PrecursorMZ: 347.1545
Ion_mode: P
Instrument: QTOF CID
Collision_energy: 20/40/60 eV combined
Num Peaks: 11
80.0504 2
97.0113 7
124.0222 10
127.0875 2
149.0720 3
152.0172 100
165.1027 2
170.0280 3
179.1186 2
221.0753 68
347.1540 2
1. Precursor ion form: [M+H]+
2. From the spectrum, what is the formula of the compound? C17H22N4O2S
3. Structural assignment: COc1c(C2CCCN2C(=O)c2csc(C3CC3)n2)c(C)nn1C
4. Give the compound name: 2-cyclopropyl-4-[2-(5-methoxy-1,3-dimethyl-1H-pyrazol-4-yl)pyrrolidine-1-carbonyl]-1,3-thiazole
